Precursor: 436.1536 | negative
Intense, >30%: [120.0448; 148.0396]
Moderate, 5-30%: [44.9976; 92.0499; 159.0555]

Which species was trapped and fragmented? [M+HCOO]-. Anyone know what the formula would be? C19H25N3O4S. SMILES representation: O=C(Cn1c(=O)oc2ccccc21)NCC1(N2CCOCC2)CCSCC1. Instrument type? Orbitrap ID-X. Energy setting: NCE 60.
